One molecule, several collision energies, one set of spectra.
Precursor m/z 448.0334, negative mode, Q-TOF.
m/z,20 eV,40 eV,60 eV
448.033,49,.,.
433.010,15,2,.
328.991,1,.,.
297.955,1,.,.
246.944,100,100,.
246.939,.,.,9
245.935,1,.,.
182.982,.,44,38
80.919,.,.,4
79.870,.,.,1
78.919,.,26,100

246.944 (C8H8BrO2S-) rules the low-energy spectrum, and 78.919 (Br-) rules the high-energy one.
Q: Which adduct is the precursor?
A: [M-H]-
Q: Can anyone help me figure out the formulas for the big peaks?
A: 433.010 C18H16BrN3O3S-, 246.944 C8H8BrO2S-, 182.982 C8H8Br-, 78.919 Br-
Q: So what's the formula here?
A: C19H20BrN3O3S
Q: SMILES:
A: Cc1cc(S(=O)(=O)Nc2c(C)n(C)n(-c3ccccc3)c2=O)c(C)cc1Br
